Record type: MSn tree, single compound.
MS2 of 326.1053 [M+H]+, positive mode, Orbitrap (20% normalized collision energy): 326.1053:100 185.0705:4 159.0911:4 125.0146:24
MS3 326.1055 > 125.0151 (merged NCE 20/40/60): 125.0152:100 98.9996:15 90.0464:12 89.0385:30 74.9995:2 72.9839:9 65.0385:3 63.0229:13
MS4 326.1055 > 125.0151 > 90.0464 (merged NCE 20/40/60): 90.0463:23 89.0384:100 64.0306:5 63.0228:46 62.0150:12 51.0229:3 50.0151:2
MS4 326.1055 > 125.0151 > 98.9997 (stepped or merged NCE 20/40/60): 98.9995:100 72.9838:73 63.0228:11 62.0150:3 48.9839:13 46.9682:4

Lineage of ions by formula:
C18H17ClN3O+ -(C11H11N3O)-> C7H6Cl+ -(Cl)-> C7H6+
C18H17ClN3O+ -(C11H11N3O)-> C7H6Cl+ -(C2H2)-> C5H4Cl+
Q: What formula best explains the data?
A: C18H16ClN3O
Q: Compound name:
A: N-[(4-CHLOROPHENYL)METHYL]-3-METHYL-1-PHENYL-1H-PYRAZOLE-5-CARBOXAMIDE
Q: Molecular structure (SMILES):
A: Cc1cc(C(=O)NCc2ccc(Cl)cc2)n(-c2ccccc2)n1
